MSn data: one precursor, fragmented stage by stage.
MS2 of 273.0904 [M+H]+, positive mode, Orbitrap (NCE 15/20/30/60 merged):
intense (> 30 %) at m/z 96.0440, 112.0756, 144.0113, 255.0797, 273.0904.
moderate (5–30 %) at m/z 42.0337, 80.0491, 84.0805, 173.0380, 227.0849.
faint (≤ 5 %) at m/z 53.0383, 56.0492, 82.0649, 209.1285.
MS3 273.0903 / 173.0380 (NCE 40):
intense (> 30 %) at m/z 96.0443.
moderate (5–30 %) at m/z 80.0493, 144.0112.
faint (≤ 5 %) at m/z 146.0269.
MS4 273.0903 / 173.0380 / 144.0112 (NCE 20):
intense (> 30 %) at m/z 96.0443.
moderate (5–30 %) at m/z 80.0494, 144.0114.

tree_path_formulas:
C11H17N2O4S+, minus C5H8O2 gives C6H9N2O2S+, minus CH3N gives C5H6NO2S+
Q: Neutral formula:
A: C11H16N2O4S
Q: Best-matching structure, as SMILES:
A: c1cn(C)cc1S(=O)(=O)N1CCC(C(=O)O)CC1
